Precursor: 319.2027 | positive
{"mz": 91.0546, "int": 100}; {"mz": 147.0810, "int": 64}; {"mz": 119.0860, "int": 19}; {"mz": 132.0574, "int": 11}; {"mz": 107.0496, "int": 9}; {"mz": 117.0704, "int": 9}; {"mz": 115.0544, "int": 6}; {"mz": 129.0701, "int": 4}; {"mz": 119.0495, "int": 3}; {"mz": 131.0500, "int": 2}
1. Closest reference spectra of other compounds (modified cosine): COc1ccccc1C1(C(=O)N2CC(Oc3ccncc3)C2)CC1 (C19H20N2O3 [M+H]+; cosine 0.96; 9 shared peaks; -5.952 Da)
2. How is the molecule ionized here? [M+H]+
3. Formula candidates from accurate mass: C16H31O4P (-1.8 ppm), C18H26N2O3 (+3.4 ppm), C15H30N2O3S (-7.2 ppm), C11H23FN8O2 (+8.2 ppm), C23H26O (-9.2 ppm); 18 CHNOPSFCl formulas within 10 ppm
4. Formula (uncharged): C18H26N2O3
5. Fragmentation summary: 147.0810 C10H11O+, 119.0860 C9H11+, 91.0546 C7H7+
6. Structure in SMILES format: c1cccc(OC)c1C1(C(=O)N2CCN(CC(C)O)CC2)CC1
7. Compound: 1-{4-[1-(2-methoxyphenyl)cyclopropanecarbonyl]piperazin-1-yl}propan-2-ol
8. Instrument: Bruker timsTOF Pro 2
9. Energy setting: 40 eV
10. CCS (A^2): 175.8
